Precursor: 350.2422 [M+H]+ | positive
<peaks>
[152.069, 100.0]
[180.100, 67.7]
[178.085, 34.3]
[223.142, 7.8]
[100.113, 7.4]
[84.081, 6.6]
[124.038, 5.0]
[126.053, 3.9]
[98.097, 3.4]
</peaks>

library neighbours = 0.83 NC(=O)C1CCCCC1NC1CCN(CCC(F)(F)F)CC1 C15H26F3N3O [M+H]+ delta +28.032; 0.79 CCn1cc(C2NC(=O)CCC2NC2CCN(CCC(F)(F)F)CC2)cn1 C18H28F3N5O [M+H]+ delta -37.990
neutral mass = 349.2341
formula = C17H30F3N3O
precursor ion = C17H31F3N3O+
diagnostic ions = 84.081 = tetrahydropyridinium (piperidine type)
groups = amide, secondary amine, tertiary amine, piperidine, trifluoromethyl
smiles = CC(NC1CCN(CCC(F)(F)F)CC1)C(=O)N1CCCCC1C
instrument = Bruker timsTOF Pro 2
collision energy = 40 eV
ccs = 179.7
